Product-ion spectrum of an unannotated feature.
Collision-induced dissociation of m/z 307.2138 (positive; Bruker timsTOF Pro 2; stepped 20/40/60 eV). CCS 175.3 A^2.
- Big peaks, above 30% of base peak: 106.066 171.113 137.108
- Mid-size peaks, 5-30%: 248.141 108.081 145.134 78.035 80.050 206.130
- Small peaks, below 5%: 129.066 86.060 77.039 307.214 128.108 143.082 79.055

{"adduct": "[M+H]+", "neutral_mass": "306.2056", "precursor_ion": "C16H27N4O2+", "fragments": "248.141 C13H18N3O2+; 171.113 C8H15N2O2+; 145.134 C7H17N2O+; 137.108 C8H13N2+; 108.081 C7H10N+; 106.066 C7H8N+; 80.050 C5H6N+; 78.035 C5H4N+", "formula": "C16H26N4O2", "rdbe": "6", "groups": "amide; urea; pyridine", "smiles": "CC(C)NC(=O)CC(C)NC(=O)N(C)C(C)c1cccnc1"}
